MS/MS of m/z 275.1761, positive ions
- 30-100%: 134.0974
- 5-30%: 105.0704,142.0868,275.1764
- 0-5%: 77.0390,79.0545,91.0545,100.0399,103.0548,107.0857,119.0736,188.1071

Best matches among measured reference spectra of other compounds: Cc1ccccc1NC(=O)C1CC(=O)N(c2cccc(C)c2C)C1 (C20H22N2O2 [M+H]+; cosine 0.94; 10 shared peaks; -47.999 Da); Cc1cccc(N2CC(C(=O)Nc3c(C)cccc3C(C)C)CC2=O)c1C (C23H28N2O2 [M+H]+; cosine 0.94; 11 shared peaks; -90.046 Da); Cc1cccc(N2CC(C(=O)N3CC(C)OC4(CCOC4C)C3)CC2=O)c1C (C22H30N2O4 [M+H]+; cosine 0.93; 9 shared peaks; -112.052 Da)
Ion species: [M+H]+
Neutral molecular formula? C16H22N2O2
Which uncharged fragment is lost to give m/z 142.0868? C9H11N
Which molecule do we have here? 1-(2,3-dimethylphenyl)-5-oxo-N-(propan-2-yl)pyrrolidine-3-carboxamide
Structural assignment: Cc1cccc(N2CC(C(=O)NC(C)C)CC2=O)c1C
Which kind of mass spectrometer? Bruker timsTOF Pro 2
Energy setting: 20/40/60 eV combined
Collision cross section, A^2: 168.7
